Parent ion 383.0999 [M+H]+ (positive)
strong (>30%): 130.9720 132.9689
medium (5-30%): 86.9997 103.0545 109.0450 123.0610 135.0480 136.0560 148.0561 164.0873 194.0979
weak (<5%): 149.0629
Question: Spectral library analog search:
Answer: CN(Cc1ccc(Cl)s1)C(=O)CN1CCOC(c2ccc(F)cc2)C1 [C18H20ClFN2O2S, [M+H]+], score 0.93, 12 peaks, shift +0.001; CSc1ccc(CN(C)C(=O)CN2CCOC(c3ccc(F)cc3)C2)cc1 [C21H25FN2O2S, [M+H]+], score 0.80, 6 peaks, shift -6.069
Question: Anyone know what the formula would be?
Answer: C18H20ClFN2O2S
Question: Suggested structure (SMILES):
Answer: CN(Cc1ccc(Cl)s1)C(=O)CN1CCOC(c2ccccc2F)C1
Question: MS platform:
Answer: Bruker timsTOF Pro 2
Question: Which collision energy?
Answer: 60 eV
Question: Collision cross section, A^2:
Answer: 190.6
